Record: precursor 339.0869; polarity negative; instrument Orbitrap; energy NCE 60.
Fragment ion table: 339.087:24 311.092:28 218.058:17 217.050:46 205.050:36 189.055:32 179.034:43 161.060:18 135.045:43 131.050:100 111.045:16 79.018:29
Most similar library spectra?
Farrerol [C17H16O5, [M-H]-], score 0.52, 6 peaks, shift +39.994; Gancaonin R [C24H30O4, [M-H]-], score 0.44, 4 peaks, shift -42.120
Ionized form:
[M-H]-
Give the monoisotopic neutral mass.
340.0947
Candidate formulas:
C19H16O6 (-1.5 ppm), C12H19ClF2N4OS (+1.6 ppm), C12H22ClN2O5P (-3.9 ppm); 48 CHNOPSFCl formulas within 5 ppm
What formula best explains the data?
C19H16O6
Fragment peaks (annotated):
217.050 C12H9O4-, 205.050 C11H9O4-, 189.055 C11H9O3-, 135.045 C8H7O2-, 79.018 C5H3O-
Anyone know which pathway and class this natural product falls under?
Polyketides; Chromanes; Chromones
Tentative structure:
Cc1c(O)c(C)c2occ(Cc3ccc4c(c3)OCO4)c(=O)c2c1O
Proposed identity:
Methylophiopogonone A
